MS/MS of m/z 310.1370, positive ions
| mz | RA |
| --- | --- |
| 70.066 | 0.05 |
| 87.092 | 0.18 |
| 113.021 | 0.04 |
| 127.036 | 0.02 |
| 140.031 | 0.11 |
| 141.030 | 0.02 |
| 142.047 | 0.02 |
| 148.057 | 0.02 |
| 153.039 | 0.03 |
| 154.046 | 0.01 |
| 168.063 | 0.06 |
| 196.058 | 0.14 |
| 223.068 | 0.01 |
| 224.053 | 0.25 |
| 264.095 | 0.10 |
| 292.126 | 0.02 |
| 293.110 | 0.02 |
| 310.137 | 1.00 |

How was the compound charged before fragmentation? [M+H]+. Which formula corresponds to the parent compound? C15H17F2N3O2. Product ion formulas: 264.095 C13H12F2N3O+, 224.053 C11H8F2NO2+, 196.058 C10H8F2NO+, 168.063 C9H8F2N+, 140.031 C7H4F2N+, 113.021 C6H3F2+, 87.092 C4H11N2+, 70.066 C4H8N+. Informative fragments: 70.066 = pyrrolinium (proline/pyrrolidine immonium). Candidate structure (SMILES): N1(C(=O)C2CCN(c3ccc(F)c(F)c3)C2=O)CCC(N)C1. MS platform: Bruker timsTOF Pro 2. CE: 20/40/60 eV combined. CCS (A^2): 173.5.
